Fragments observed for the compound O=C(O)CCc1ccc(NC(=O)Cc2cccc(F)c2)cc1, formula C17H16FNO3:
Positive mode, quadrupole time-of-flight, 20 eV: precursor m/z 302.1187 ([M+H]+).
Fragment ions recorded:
'242.098','100'; '106.066','18'; '284.109','16'; '302.119','13'; '256.114','4'
